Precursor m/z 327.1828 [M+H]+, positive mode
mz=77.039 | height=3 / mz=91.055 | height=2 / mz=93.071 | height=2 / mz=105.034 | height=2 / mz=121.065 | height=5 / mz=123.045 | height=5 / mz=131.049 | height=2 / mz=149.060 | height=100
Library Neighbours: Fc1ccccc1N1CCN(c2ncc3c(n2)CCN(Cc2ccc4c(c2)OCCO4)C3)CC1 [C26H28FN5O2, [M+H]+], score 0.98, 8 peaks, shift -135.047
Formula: C18H22N4O2
Fragments: 149.060 C9H9O2+; 123.045 C7H7O2+; 121.065 C8H9O+
Smiles: C1CC1c1cn(C2CCN(Cc3ccc4c(c3)OCCO4)C2)nn1
Instrument: Bruker timsTOF Pro 2
Collision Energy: 40 eV
Ccs: 185.1
